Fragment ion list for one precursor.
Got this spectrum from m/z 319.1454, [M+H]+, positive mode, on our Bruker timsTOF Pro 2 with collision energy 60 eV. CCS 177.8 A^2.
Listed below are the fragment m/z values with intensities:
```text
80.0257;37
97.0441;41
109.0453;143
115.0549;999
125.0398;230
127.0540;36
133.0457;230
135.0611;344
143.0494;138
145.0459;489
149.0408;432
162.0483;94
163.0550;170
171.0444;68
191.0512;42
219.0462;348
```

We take [M+H]+, so the intact neutral weighs 319.1454 - 1.0073 = 318.1381 Da.
With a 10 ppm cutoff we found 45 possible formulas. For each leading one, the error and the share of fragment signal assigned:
C8H21F2N6O3P +0.1 ppm, 94%
C17H19FN2O3 +0.5 ppm, 95%
C10H16F2N8O2 +5.3 ppm, 87%
Taking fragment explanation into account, C17H19FN2O3 ranks highest (+0.5 ppm; RDBE 9).
Fragments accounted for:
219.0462 C12H8FO3+, loss of C5H12N2
163.0550 C10H8FO+, loss of C7H12N2O2
145.0459 C10H6F+, loss of C7H14N2O3
125.0398 C7H6FO+, loss of C10H14N2O2
109.0453 C7H6F+, loss of C10H14N2O3; fluorobenzyl
Rough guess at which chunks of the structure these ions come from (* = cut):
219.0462 *C(=O)c1ccc(COc2ccc(F)cc2)o1
125.0398 *COc1ccc(F)cc1
The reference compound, NC1CCCN(C(=O)c2ccc(COc3ccc(F)cc3)o2)C1, has the formula C17H19FN2O3.
